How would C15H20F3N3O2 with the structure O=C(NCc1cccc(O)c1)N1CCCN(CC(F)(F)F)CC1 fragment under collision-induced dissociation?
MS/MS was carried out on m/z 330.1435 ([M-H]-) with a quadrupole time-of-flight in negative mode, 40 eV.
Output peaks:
# + (≤ 5 %)
93.035 [C6H5O-], 106.040, 118.029, 242.131, 290.132 [C15H17FN3O2-]
# ++ (5–30 %)
120.045 [C7H6NO-], 191.082 [C10H11N2O2-], 310.137 [C15H18F2N3O2-]
# +++ (> 30 %)
148.041 [C8H6NO2-]
